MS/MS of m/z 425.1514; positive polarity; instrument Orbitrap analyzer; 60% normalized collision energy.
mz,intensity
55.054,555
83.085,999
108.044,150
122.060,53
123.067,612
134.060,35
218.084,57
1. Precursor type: [M+H]+
2. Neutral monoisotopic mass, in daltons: 424.1457
3. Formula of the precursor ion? C23H25N2O4S+
4. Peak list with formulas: 134.060 C8H8NO+; 123.067 C7H9NO+; 122.060 C7H8NO+; 83.085 C6H11+; 55.054 C4H7+
5. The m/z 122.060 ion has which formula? C7H8NO+
6. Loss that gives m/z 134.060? C15H17NO3S
7. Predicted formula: C23H24N2O4S
8. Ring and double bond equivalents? 13
9. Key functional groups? amide, methoxy, sulfonamide, benzene ring, pyridine
10. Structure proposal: COc1ccc(N(C(=O)C2CCCCC2)S(=O)(=O)c2cccc3cccnc23)cc1
